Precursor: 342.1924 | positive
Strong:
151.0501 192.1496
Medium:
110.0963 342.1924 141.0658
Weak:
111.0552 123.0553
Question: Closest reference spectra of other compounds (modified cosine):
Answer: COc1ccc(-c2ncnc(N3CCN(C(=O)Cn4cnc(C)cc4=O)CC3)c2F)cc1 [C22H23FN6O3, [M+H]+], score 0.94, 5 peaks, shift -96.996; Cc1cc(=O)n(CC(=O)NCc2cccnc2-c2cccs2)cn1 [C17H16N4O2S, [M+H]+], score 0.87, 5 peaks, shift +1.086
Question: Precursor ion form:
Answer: [M+H]+
Question: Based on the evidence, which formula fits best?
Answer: C18H23N5O2
Question: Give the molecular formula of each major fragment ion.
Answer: 192.1496 C11H18N3+, 151.0501 C7H7N2O2+, 110.0963 C7H12N+
Question: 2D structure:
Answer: Cc1cnn(C2CC3CCC(C2)N3C(=O)Cn2cnc(C)cc2=O)c1
Question: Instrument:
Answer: Orbitrap ID-X
Question: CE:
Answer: NCE 30
